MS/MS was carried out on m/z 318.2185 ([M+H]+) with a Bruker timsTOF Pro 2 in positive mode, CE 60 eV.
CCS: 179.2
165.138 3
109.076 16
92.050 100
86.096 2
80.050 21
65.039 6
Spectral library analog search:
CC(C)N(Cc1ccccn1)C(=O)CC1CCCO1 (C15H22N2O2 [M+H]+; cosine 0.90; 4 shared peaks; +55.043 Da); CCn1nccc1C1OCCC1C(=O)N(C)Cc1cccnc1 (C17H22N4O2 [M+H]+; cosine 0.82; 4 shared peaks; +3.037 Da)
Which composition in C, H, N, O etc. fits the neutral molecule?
C18H27N3O2
Moieties:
urea; pyridine
In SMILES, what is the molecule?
CC(C)CN(Cc1ccccn1)C(=O)NC1CC12CCOCC2
